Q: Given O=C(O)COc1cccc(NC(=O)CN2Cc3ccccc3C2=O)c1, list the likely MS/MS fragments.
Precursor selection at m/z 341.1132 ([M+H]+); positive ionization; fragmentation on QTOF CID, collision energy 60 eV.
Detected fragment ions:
89.0388: 2%
90.0480: 3%
91.0532: 19%
117.0540: 4%
117.0591: 3%
118.0417: 9%
118.0665: 4%
119.0475: 5%
120.0532: 3%
128.0489: 4%
146.0614: 100%
Collision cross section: 181.2
